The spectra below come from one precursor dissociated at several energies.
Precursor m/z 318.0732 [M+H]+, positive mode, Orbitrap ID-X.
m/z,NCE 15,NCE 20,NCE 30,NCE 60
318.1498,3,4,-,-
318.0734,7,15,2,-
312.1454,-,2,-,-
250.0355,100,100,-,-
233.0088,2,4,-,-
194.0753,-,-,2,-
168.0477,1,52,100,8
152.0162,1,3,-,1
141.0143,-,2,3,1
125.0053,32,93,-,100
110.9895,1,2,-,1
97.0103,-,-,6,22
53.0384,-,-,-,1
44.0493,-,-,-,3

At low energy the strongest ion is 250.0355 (C12H12NOS2+), but at high energy 125.0053 (C6H5OS+) outgrows it.
What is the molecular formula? C15H15N3OS2. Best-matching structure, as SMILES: Cc1csc(C(=O)NCC(c2ccsc2)n2cccn2)c1.
